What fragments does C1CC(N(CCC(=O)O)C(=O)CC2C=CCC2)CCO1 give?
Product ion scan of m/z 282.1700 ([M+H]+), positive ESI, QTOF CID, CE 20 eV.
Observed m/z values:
67.0542 (8.3) = C5H7+
90.0551 (7.2) = C3H8NO2+
102.0550 (5.5) = C4H8NO2+
109.0654 (4.2) = C7H9O+
114.0914 (12.9) = C6H12NO+
156.1016 (4.2) = C8H14NO2+
174.1132 (100.0) = C8H16NO3+
180.1015 (4.5) = C10H14NO2+
198.1127 (8.4) = C10H16NO3+
264.1587 (7.6) = C15H22NO3+
282.1706 (67.0) = C15H24NO4+
